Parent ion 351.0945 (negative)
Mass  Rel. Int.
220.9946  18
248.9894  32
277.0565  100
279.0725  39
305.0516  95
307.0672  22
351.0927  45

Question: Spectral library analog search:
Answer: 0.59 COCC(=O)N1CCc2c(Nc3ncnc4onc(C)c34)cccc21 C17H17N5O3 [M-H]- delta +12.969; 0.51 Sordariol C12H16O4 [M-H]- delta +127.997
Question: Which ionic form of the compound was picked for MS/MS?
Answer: [M-H]-
Question: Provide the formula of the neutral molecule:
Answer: C15H20N4O2S2
Question: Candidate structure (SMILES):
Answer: CCCCN1CNc2c(C(=O)OCC)sc3nc(SC)nc1c23
Question: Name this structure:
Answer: ethyl 5-butyl-7-(methylsulfanyl)-4,5-dihydro-3H-1-thia-3,5,6,8-tetraazaacenaphthylene-2-carboxylate
Question: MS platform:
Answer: Orbitrap ID-X
Question: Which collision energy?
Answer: 30% (normalized)
